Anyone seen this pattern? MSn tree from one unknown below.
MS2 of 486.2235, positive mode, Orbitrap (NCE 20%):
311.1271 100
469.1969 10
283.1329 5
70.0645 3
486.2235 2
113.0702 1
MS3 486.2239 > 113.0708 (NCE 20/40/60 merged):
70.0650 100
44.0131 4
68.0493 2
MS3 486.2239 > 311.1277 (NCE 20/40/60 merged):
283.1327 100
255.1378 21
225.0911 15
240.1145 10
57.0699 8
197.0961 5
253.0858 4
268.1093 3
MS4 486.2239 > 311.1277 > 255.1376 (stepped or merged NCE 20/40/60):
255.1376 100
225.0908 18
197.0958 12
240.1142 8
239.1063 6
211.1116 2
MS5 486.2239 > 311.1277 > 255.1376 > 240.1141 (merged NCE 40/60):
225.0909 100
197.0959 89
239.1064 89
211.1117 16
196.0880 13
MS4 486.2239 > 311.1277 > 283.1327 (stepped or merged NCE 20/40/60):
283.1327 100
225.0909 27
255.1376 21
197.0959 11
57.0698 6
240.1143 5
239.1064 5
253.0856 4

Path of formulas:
C25H32N3O7+ -(C20H23NO6)-> C5H9N2O+
C25H32N3O7+ -(C6H13N3O3)-> C19H19O4+ -(C2O2)-> C17H19O2+ -(CH3)-> C16H16O2+
C25H32N3O7+ -(C6H13N3O3)-> C19H19O4+ -(CO)-> C18H19O3+
Question: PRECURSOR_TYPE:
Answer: [M+H]+
Question: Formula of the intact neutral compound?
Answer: C25H31N3O7
Question: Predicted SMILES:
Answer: Cc1c(CC(=O)NC(CCCNC(N)=O)C(=O)O)c(=O)oc2c(C)c3occ(C(C)(C)C)c3cc12
Question: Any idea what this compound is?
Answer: EiM07-29236
